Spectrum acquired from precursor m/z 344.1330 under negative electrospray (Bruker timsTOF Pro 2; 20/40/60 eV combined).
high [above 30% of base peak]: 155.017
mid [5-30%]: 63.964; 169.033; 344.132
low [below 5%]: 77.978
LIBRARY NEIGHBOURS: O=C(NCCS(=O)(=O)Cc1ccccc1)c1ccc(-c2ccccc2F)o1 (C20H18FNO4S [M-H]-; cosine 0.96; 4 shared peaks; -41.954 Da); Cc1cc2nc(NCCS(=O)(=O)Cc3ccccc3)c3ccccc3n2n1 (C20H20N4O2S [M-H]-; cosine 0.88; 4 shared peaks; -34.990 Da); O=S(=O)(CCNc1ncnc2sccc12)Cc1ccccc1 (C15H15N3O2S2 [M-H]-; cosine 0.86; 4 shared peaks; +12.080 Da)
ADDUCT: [M-H]-
NEUTRAL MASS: 345.1399
FORMULA: C19H23NO3S
PRECURSOR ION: C19H22NO3S-
SMILES: CCC(C(=O)NCCS(=O)(=O)Cc1ccccc1)c1ccccc1
